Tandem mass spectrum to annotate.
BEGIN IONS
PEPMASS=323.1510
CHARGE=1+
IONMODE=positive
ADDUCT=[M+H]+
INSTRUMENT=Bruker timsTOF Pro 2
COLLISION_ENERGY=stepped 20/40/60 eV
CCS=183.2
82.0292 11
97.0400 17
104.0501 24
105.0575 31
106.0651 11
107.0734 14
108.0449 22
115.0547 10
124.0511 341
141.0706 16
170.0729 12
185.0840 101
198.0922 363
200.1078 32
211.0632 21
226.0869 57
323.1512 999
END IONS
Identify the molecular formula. C18H18N4O2
Substructure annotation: amide, benzene ring, pyrazole
Annotated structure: CN(C(=O)c1cnn(C)c1N)c1ccc(Oc2ccccc2)cc1
